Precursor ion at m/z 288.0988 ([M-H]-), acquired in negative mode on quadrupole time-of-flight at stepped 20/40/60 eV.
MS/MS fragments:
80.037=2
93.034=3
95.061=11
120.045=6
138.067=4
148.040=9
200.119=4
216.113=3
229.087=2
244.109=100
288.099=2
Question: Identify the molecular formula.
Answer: C14H15N3O4
Question: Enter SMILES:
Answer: Cc1ncc(C(=O)N2CCc3occc3C2C(=O)O)n1C
Question: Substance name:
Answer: 5-(1,2-dimethyl-1H-imidazole-5-carbonyl)-4H,5H,6H,7H-furo[3,2-c]pyridine-4-carboxylic acid
